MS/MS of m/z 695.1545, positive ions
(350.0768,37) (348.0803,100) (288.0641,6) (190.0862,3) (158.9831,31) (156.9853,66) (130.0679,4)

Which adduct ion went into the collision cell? [2M+H]+
Top-ranked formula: C18H15ClFNO3
Q: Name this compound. methyl 1-(2-chloro-4-fluorobenzoyl)-1,2,3,4-tetrahydroquinoline-4-carboxylate
Canonical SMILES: COC(=O)C1CCN(C(=O)c2ccc(F)cc2Cl)c2ccccc21
MS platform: Bruker timsTOF Pro 2
Which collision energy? stepped 20/40/60 eV
CCS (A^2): 236.4
